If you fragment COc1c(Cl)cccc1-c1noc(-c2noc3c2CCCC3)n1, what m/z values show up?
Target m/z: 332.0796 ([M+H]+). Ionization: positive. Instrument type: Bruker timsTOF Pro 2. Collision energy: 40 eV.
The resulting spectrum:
up to 5% at m/z 271.051 122.060 67.054.
5 to 30% at m/z 94.065 80.013 79.054 77.039.
over 30% at m/z 150.055.
CCS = 173.0
